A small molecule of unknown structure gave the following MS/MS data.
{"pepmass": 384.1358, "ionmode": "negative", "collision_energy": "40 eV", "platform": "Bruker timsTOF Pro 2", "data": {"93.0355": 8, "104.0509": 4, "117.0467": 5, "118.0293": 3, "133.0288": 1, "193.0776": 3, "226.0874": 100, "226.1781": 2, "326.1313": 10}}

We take [M-H]-, so the intact neutral weighs 384.1358 + 1.0073 = 385.1431 Da.
The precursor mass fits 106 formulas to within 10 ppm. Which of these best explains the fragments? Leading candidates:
C16H24F4NO3P +0.2 ppm, 100%
C17H24ClF4NO2 -0.2 ppm, 100%
C23H19N3O3 +1.1 ppm, 99%
Rather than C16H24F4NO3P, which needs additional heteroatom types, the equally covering C23H19N3O3 is selected (+1.1 ppm, RDBE 16).
Going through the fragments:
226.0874 C14H12NO2-, loss of C9H6N2O
117.0467 C7H5N2-, loss of C16H13NO3
104.0509 C7H6N-, loss of C16H12N2O3
93.0355 C6H5O-, loss of C17H13N3O2
Spectrum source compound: N#Cc1ccccc1NC(=O)COc1cccc(C(=O)NCc2ccccc2)c1, C23H19N3O3.
